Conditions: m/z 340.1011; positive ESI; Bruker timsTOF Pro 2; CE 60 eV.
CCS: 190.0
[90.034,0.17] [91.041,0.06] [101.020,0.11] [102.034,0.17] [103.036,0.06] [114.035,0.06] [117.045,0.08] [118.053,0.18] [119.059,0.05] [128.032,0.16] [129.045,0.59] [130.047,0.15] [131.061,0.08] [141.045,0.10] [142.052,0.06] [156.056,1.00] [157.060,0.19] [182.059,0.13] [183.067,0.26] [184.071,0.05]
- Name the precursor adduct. [M+H]+
- What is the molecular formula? C17H11F2N5O
- Molecular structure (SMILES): N#Cc1cnn(-c2cccc(C(=O)Nc3ccc(F)c(F)c3)c2)c1N
